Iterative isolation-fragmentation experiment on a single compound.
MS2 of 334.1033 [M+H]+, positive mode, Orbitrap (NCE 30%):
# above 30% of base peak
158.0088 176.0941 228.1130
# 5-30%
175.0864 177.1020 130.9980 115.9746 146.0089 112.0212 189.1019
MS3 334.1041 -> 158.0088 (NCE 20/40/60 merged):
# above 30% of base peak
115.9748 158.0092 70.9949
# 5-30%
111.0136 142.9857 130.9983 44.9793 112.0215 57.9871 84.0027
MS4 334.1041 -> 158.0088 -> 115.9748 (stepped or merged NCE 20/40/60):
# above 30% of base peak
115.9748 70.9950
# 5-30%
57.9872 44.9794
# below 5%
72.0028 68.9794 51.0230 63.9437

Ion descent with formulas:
C16H20N3OS2+ -(C10H12N2O)-> C6H8NS2+ -(C2H4N)-> C4H4S2+
Q: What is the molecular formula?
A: C16H19N3OS2
Q: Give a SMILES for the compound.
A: CSCc1cnc(CNc2ccc3c(c2)CCCC(=O)N3)s1
